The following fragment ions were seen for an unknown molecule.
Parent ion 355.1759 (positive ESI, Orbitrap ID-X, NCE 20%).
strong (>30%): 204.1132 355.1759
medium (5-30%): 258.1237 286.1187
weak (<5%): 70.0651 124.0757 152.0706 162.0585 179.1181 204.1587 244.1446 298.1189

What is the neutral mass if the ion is [M+H]+? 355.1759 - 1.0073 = 354.1686 Da.
28 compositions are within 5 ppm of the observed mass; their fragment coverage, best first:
C13H23N8O2P +1.3 ppm, 100%
C10H24FN8O3P -1.9 ppm, 100%
C15H26F3N2O2P +0.6 ppm, 99%
C14H23ClN8O +0.8 ppm, 99%
C19H22N4O3 -1.6 ppm, 99%
Candidate C19H22N4O3 preferred (-1.6 ppm, RDBE 11); candidates such as C13H23N8O2P achieve the same coverage only with more heteroatom kinds.
Observed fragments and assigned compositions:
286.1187 C15H16N3O3+, loss of C4H7N
258.1237 C14H16N3O2+, loss of C5H7NO
204.1132 C11H14N3O+, loss of C8H9NO2
124.0757 C7H10NO+, loss of C12H13N3O2
70.0651 C4H8N+, loss of C15H15N3O3; pyrrolinium (proline/pyrrolidine immonium)
Fragmentation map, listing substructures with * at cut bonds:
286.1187 *C(=O)CC(*)c1nc(-c2cc3c([nH]c2=O)C(C)CCC3)no1
124.0757 *C1CC(=O)N(C2CC2)C1
70.0651 *CN(*)C1CC1
All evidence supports C19H22N4O3 with the connectivity CC1CCCc2cc(-c3noc(C4CC(=O)N(C5CC5)C4)n3)c(=O)[nH]c21.
